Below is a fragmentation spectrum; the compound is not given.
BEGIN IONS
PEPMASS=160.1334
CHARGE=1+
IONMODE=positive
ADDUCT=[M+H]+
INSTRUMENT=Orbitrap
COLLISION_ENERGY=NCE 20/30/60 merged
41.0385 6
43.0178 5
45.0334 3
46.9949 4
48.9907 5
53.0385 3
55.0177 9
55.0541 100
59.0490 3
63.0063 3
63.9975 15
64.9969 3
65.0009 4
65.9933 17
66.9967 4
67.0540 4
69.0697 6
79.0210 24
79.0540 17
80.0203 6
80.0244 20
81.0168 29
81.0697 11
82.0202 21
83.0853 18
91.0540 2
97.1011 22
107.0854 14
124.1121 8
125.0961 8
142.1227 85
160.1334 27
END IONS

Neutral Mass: 159.1259
Fragments: 142.1227 C8H16NO+, 97.1011 C7H13+, 55.0541 C4H7+
Formula: C8H17NO2
Class: Lipids and lipid-like molecules > Fatty Acyls > Fatty acids and conjugates
Name: 8-Aminooctanoic acid
Smiles: NCCCCCCCC(=O)O
